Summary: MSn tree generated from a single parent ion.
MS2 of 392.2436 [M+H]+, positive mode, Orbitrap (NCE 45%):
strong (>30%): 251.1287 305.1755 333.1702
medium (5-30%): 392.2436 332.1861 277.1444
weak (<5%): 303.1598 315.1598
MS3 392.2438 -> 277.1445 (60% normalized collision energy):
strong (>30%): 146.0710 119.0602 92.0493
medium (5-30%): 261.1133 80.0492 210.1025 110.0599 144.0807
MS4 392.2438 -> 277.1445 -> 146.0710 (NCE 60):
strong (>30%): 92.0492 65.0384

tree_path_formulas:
C23H30N5O+ -(C6H13NO)-> C17H17N4+
{"formula": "C23H29N5O", "name": "1-[2-(2,4-DIMETHYLPHENYL)PYRAZOLO[1,5-A]PYRAZIN-4-YL]-N-(PROPAN-2-YL)PIPERIDINE-4-CARBOXAMIDE", "smiles": "Cc1ccc(-c2cc3c(N4CCC(C(=O)NC(C)C)CC4)nccn3n2)c(C)c1"}
